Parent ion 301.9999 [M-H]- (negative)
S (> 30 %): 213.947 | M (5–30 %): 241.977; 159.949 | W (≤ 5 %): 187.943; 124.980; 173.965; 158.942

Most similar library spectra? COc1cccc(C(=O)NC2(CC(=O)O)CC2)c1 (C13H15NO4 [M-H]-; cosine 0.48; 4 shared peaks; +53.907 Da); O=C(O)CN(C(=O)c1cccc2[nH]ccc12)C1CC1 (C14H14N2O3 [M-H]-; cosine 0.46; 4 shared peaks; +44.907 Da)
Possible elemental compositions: C12H11Cl2NO4 (+2.2 ppm), C9H13ClF2NO2PS (+3.5 ppm), C8H9ClF3N3O2S (+5.2 ppm), C14H7FNO4P (-8.2 ppm); 62 CHNOPSFCl formulas within 10 ppm
Formula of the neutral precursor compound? C12H11Cl2NO4
Label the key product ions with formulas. 241.977 C10H6Cl2NO2-, 213.947 C8H2Cl2NO2-, 159.949 C6H2Cl2O-
Which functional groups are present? carboxylic acid, amide, methoxy, benzene ring, aryl chloride
Compound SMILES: COc1c(Cl)cc(C(=O)NC2(C(=O)O)CC2)cc1Cl
Instrument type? Bruker timsTOF Pro 2
CE: 40 eV
Collision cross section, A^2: 168.5
